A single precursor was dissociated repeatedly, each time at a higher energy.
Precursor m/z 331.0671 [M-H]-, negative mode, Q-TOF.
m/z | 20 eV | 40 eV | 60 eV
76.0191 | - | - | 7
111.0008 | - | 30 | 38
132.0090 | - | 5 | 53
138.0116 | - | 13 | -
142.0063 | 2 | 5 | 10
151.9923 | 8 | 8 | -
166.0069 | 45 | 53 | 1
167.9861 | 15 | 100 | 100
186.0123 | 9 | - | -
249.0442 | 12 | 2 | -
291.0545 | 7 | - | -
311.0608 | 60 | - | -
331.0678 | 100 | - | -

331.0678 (C14H14ClF2N2O3-) dominates at low energy and 167.9861 (C7H3ClNO2-) at high energy.
Formula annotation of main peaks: 311.0608 C14H13ClFN2O3-, 249.0442 C12H10ClN2O2-, 167.9861 C7H3ClNO2-, 166.0069 C8H5ClNO-, 138.0116 C7H5ClN-, 132.0090 C7H2NO2-, 111.0008 C6H4Cl-. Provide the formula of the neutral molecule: C14H15ClF2N2O3. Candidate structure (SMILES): O=C1CCCC(C(=O)Nc2ccc(Cl)cc2OCC(F)F)N1.
